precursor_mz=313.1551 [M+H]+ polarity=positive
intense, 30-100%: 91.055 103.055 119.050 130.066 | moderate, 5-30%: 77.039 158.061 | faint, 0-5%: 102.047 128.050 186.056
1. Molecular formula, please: C18H20N2O3
2. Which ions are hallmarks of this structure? 77.039 = phenyl
3. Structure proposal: c1cc(C)ccc1-c1ocnc1C(=O)N1CCC2(CCOC2)C1
4. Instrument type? Bruker timsTOF Pro 2
5. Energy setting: 60 eV
6. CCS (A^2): 172.1
